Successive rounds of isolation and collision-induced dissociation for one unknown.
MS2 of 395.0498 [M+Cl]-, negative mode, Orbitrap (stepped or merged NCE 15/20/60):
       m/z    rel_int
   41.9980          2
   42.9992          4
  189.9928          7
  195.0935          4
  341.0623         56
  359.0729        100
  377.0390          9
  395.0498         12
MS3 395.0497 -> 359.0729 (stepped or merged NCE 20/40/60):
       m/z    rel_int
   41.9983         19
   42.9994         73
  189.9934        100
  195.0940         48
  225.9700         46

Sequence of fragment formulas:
C14H19BCl3N2O4- -(ClH)-> C14H18BCl2N2O4-
{"formula": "C14H19BCl2N2O4", "smiles": "CC(C)CC(NC(=O)CNC(=O)c1cc(Cl)ccc1Cl)B(O)O", "name": "Ixazomib"}
